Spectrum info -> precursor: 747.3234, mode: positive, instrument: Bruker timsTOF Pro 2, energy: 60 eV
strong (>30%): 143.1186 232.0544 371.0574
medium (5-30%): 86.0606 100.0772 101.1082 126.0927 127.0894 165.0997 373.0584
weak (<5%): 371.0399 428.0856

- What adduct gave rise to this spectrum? [2M+H]+
- From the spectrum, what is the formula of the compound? C18H23N5O2S
- What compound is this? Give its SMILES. CC(=O)N1CCN(C(=O)Nc2nnc(-c3cc(C)cc(C)c3)s2)C(C)C1
